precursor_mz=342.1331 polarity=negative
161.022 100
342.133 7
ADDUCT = [M-H]-
CANDIDATE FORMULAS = C12H18FN7O4 (-0.2 ppm), C14H22ClN5O3 (-2.2 ppm), C17H20F3NO3 (+2.5 ppm), C12H21N7O3S (-6.7 ppm), C16H22FNO6 (-8.0 ppm); 55 CHNOPSFCl formulas within 10 ppm
FORMULA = C17H20F3NO3
SMILES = CC1(C)C(NC(=O)COc2ccccc2C(F)(F)F)C2CCOC21
NAME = N-{7,7-dimethyl-2-oxabicyclo[3.2.0]heptan-6-yl}-2-[2-(trifluoromethyl)phenoxy]acetamide
INSTRUMENT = Bruker timsTOF Pro 2
COLLISION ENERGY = stepped 20/40/60 eV
CCS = 176.6
